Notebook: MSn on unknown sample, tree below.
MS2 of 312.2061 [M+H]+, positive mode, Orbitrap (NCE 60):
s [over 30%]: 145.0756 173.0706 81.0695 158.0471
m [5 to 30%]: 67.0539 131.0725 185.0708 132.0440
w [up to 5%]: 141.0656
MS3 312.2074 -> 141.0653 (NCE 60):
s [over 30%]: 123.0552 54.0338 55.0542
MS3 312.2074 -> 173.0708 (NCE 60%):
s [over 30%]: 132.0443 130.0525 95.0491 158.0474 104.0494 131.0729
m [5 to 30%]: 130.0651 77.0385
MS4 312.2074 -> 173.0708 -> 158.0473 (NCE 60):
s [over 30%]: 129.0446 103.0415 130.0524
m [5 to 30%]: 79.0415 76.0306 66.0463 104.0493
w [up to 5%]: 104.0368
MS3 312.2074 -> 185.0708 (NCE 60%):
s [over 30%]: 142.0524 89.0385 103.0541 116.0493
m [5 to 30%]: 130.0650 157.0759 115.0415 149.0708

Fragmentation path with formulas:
C19H26N3O+ -(C9H17N)-> C10H9N2O+ -(CH3)-> C9H6N2O+
C19H26N3O+ -(C8H17N)-> C11H9N2O+
formula	C19H25N3O
smiles	Cn1ccc2ccc(NC(=O)N3CC4CCCCCCC43)cc21
